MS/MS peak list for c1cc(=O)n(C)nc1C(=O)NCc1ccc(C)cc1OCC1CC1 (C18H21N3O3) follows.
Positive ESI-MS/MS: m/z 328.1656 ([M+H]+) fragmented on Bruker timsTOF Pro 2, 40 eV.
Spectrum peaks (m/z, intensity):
105.070 [361]
119.086 [287]
121.065 [1000]
136.076 [494]
137.035 [242]
147.081 [449]
154.062 [389]
160.089 [200]
